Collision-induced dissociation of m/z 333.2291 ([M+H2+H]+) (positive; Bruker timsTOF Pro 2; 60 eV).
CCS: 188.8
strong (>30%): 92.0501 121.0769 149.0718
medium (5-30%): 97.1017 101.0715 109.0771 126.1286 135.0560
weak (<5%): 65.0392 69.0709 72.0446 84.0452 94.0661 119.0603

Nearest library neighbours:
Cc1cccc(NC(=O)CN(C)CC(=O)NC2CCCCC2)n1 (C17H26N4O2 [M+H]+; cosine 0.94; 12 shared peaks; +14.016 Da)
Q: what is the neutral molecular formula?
C18H26N4O2
Main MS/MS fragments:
149.0718 C8H9N2O+, 135.0560 C7H7N2O+, 126.1286 C8H16N+, 121.0769 C7H9N2+, 109.0771 C6H9N2+, 101.0715 C4H9N2O+, 97.1017 C7H13+, 92.0501 C6H6N+
Structure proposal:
CCn1cc(C2NC(=O)CCC2NC(C)CCc2ccco2)cn1
Name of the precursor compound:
(5R,6S)-6-(1-ethyl-1H-pyrazol-4-yl)-5-{[4-(furan-2-yl)butan-2-yl]amino}piperidin-2-one
